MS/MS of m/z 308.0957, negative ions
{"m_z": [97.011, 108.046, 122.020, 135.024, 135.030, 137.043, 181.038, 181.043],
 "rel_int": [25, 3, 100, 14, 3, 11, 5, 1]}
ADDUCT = [M-H]-
NEUTRAL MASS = 309.1035
CANDIDATE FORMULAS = C15H19NO4S (-1.6 ppm), C8H16F5N5S (-5.4 ppm), C11H15N7O2S (+7.1 ppm); 43 CHNOPSFCl formulas within 10 ppm
FORMULA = C15H19NO4S
PRECURSOR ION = C15H18NO4S-
FRAGMENTS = 181.038 C8H7NO4-; 137.043 C8H9S-; 122.020 C7H6S-; 108.046 C6H6NO-; 97.011 C5H5S-
RDBE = 7
GROUPS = carboxylic acid, amide, morpholine, thiophene
SMILES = Cc1ccsc1C1CC1C(=O)N1CCOC(CC(=O)O)C1
INSTRUMENT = Bruker timsTOF Pro 2
COLLISION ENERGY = 60 eV
CCS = 176.2
